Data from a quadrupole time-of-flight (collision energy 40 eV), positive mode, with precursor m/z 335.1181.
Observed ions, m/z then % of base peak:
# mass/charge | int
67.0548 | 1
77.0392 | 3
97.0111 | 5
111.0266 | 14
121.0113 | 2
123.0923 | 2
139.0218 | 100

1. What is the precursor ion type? [M+H]+
2. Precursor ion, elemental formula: C15H19N4O3S+
3. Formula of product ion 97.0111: C5H5S+
4. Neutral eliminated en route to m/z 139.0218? C8H12N4O2
5. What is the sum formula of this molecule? C15H18N4O3S
6. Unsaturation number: 9
7. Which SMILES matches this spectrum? CCc1ccsc1C(=O)N1CCCC(n2cc(C(=O)O)nn2)C1
8. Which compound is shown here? 1-[1-(3-ethylthiophene-2-carbonyl)piperidin-3-yl]-1H-1,2,3-triazole-4-carboxylic acid
